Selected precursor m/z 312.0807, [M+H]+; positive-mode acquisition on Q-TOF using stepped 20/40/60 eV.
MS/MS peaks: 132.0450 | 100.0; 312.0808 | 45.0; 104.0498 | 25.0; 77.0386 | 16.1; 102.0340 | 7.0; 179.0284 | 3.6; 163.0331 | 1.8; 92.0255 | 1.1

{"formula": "C16H13N3O2S", "smiles": "Cc1sc2ncn(Cc3nc4ccccc4o3)c(=O)c2c1C"}
